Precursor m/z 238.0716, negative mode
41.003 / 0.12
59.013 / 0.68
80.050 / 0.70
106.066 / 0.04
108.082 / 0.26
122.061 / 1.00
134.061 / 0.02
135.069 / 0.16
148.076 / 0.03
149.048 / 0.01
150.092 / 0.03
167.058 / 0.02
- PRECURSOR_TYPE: [M-H]-
- Formulas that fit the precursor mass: C6H14ClN5O3 (+1.5 ppm), C11H13NO5 (-2.1 ppm), C7H9F4N5 (-2.2 ppm), C12H14FNOS (+3.6 ppm); 5 CHNOPSFCl formulas within 5 ppm
- Which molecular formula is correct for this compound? C11H13NO5
- Are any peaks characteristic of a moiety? 59.013 = acetate or sugar cross-ring ion
- What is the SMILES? CC(=O)c1[nH]cc(CCC(=O)O)c1CC(=O)O
- Which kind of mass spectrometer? Orbitrap ID-X
- Collision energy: 60% (normalized)
